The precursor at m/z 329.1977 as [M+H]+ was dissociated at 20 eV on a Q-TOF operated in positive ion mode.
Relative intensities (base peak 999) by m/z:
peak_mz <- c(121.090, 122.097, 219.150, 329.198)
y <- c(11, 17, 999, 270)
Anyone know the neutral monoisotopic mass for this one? 328.1899. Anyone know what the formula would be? C18H24N4O2. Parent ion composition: C18H25N4O2+. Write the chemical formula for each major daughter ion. 219.150 C13H19N2O+. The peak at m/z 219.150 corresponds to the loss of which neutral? C5H6N2O. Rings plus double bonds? 9. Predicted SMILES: Cc1cc(C)nc(CN2CCOC(C)C2c2nc(C3CC3)no2)c1. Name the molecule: (2R,3S)-3-(3-cyclopropyl-1,2,4-oxadiazol-5-yl)-4-[(4,6-dimethylpyridin-2-yl)methyl]-2-methylmorpholine.
